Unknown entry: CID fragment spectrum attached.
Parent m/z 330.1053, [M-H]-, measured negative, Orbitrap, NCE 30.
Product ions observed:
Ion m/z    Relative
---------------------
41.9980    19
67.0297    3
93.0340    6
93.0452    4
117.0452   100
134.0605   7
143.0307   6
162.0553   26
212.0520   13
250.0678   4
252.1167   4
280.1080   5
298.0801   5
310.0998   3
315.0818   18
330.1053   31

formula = C17H15F2N3O2
smiles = CC(NC(=O)c1ccc2cncn2c1)c1cccc(OC(F)F)c1
